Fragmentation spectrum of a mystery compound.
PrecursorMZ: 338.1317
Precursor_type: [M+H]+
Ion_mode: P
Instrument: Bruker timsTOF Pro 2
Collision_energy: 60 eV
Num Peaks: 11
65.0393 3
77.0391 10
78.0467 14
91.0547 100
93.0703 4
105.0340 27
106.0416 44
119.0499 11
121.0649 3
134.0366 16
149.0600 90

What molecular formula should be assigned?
C16H17F2N3O3
In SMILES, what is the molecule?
COc1cc(C)ccc1C(=O)NC1(c2noc(C(F)F)n2)CCC1
